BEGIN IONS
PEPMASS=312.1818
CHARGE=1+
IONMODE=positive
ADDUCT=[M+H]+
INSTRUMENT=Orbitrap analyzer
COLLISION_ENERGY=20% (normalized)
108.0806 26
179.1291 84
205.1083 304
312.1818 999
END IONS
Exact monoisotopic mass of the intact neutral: 311.1746. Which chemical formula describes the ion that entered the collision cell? C17H22N5O+. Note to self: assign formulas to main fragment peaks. 205.1083 C10H13N4O+; 179.1291 C9H15N4+. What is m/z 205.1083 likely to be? C10H13N4O+. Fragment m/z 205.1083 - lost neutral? C7H9N. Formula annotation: C17H21N5O. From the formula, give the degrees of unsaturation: 10. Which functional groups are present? urea, benzene ring, piperidine, pyrimidine. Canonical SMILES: Cc1cccc(NC(=O)Nc2cc(N3CCCCC3)ncn2)c1.
